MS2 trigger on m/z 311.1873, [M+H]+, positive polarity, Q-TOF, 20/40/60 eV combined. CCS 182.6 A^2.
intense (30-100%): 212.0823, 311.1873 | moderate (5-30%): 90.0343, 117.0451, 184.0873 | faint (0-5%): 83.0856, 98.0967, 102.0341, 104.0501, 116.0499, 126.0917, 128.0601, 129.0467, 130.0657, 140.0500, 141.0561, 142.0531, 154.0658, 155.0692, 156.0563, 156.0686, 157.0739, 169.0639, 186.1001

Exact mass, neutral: 310.1794
Precursor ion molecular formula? C18H23N4O+
Exercise: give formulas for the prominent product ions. 212.0823 C12H10N3O+; 184.0873 C11H10N3+; 126.0917 C7H12NO+; 90.0343 C6H4N+
Give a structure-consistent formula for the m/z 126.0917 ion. C7H12NO+
What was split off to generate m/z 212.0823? C6H13N
Empirical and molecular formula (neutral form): C18H22N4O
Ring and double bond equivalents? 10
Structural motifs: amide; benzene ring
Q: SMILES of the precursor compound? O=C(c1ccc(-c2nc(C3CC3)n[nH]2)cc1)N1CCCCCC1
